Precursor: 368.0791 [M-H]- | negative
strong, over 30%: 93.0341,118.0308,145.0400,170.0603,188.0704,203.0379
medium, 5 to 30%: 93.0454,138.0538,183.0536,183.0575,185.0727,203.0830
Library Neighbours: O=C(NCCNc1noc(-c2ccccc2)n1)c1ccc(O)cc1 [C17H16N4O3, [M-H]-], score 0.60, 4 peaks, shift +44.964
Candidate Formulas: C9H17Cl2F4N7 (+1.4 ppm), C9H22ClF2N5O2S2 (-2.1 ppm), C15H20ClF3NO2P (-2.3 ppm), C19H16ClN3O3 (-4.5 ppm); 125 CHNOPSFCl formulas within 10 ppm
Formula: C19H16ClN3O3
Smiles: O=C(c1ccccc1O)N1CCCC1c1nc(-c2cccc(Cl)c2)no1
Instrument: Bruker timsTOF Pro 2
Collision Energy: 40 eV
Ccs: 191.1
